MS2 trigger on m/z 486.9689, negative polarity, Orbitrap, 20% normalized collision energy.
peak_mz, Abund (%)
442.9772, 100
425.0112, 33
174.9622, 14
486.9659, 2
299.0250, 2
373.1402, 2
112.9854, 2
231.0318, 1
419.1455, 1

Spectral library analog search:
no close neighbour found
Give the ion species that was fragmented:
[M-H]-
MolecularFormula:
C19H15Cl3N2O5S
Exercise: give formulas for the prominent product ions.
174.9622 C6H4ClO2S-
Name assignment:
Vonafexor
Structure, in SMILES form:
c1cc2oc(C(=O)O)cc2c(Cl)c1N1CCN(S(=O)(=O)c2c(Cl)cccc2Cl)CC1
